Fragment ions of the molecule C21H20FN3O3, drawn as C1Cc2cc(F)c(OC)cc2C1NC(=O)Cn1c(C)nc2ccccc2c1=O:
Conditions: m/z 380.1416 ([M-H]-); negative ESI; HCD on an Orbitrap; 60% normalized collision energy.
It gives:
118.066	12%,
145.040	15% [C8H5N2O-],
158.048	61% [C9H6N2O-],
159.056	100% [C9H7N2O-],
171.056	10% [C10H7N2O-],
173.071	77% [C10H9N2O-],
190.038	10%,
199.050	24% [C11H7N2O2-]
